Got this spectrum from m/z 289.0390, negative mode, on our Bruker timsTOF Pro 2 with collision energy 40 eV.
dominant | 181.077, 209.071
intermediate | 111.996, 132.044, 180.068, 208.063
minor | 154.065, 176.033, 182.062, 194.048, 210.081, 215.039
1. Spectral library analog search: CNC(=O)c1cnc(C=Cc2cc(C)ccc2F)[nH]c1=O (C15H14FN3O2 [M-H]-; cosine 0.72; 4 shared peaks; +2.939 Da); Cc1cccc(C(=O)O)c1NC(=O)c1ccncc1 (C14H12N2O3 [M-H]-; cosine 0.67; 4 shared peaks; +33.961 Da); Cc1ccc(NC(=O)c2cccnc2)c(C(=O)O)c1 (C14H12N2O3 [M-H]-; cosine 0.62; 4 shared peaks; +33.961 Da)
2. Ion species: [M-H]-
3. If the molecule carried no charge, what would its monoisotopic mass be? 290.0458
4. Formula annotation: C14H11ClN2O3
5. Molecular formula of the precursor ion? C14H10ClN2O3-
6. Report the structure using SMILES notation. c1(C(=O)O)cc(C)ccc1NC(=O)c1ccncc1Cl
7. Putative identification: 2-(3-chloropyridine-4-amido)-5-methylbenzoic acid
